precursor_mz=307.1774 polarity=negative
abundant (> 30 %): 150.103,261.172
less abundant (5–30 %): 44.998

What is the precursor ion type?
[M+HCOO]-
Which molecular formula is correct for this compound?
C14H22N4O
Assign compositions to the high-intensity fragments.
261.172 C14H21N4O-; 150.103 C8H12N3-
Report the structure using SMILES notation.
CC1CC(NC(=O)Nc2cnc(C(C)(C)C)nc2)C1
Instrument:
Orbitrap ID-X
Collision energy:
NCE 20%
